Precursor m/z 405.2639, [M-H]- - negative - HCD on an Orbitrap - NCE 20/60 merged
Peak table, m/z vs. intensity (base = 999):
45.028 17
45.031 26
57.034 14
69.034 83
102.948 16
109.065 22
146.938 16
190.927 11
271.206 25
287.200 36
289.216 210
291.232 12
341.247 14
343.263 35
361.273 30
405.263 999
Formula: C24H38O5
Smiles: CC(CCC(=O)O)C1CCC2C3C(O)CC4CC(=O)CCC4(C)C3CC(O)C12C
Name: 7 alpha,12alpha-Dihydroxy-3-ketocholanic acid
